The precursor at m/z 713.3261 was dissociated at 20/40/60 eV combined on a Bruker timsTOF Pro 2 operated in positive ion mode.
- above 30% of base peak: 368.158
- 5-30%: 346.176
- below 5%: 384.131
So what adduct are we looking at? [2M+Na]+. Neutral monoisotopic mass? 345.1689. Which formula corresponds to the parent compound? C18H23N3O4.
